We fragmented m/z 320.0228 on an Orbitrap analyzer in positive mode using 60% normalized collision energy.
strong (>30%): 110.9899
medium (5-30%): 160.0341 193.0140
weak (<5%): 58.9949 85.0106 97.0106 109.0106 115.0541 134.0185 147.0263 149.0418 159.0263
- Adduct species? [M+H]+
- Empirical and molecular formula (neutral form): C15H13NOS3
- Which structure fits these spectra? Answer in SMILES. O=C(NCCc1ccc(-c2cccs2)s1)c1cccs1
